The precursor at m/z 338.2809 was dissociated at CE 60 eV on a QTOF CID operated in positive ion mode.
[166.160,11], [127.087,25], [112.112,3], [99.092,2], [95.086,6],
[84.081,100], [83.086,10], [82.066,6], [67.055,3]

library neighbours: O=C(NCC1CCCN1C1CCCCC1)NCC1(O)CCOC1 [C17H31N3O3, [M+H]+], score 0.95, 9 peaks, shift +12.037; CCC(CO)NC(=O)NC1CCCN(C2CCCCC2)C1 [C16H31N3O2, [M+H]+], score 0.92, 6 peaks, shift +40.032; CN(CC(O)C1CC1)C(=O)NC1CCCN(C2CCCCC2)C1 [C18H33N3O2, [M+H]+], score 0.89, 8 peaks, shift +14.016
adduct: [M+H]+
formula: C19H35N3O2
fragments: 166.160 C11H20N+, 127.087 C6H11N2O+, 84.081 C5H10N+, 83.086 C6H11+, 82.066 C5H8N+
smiles: CC(NC(=O)NCC1CCCN1C1CCCCC1)C1CCOCC1
